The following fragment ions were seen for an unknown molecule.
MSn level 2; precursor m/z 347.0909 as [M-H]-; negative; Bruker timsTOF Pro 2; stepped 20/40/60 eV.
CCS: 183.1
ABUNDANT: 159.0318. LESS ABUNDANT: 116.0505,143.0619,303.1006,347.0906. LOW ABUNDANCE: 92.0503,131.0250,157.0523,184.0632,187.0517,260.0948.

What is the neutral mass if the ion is [M-H]-? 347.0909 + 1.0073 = 348.0982 Da.
At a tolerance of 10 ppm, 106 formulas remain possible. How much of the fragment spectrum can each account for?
C14H13FN6O4 -0.2 ppm, 100%
C15H17N4O4P -1.6 ppm, 100%
C17H12N6O3 +3.1 ppm, 100%
Tie-break: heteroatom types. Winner C17H12N6O3 (+3.1 ppm, RDBE 15); runner-up C14H13FN6O4 needs more element kinds.
Diagnostic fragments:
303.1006 C16H11N6O-, loss of carbon dioxide (CO2)
187.0517 C10H7N2O2-, loss of C7H4N4O
159.0318 C7H3N4O-, loss of C10H8N2O2
143.0619 C9H7N2-, loss of C8H4N4O3
Which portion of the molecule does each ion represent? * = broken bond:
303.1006 *c1cc(C(=O)Nc2ccc3[nH]nnc3c2)n(-c2ccccc2)n1
187.0517 *c1cc(C(=O)O)nn1-c1ccccc1
159.0318 *C(=O)Nc1ccc2[nH]nnc2c1
143.0619 *c1cc(*)n(-c2ccccc2)n1
It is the C17H12N6O3 compound drawn as N(C(=O)c1cc(C(=O)O)nn1-c1ccccc1)c1ccc2[nH]nnc2c1.
